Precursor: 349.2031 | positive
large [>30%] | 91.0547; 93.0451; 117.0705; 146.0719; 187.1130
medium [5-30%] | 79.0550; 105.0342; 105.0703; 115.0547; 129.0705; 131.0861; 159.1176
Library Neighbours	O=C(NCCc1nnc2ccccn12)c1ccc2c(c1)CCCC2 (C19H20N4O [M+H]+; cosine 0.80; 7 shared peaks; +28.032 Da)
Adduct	[M+H]+
Candidate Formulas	C21H24N4O (+2.3 ppm), C20H29ClN2O (-2.9 ppm), C20H28O5 (+6.2 ppm); 33 CHNOPSFCl formulas within 10 ppm
Formula	C21H24N4O
Fragments	187.1130 C13H15O+; 146.0719 C8H8N3+; 131.0861 C10H11+; 117.0705 C9H9+; 115.0547 C9H7+; 105.0703 C8H9+; 105.0342 C7H5O+; 91.0547 C7H7+
Smiles	n1nc(CCNC(=O)c2ccc(C3CCCCC3)cc2)n2ccccc12
Instrument	Bruker timsTOF Pro 2
Collision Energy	60 eV
Ccs	192.6
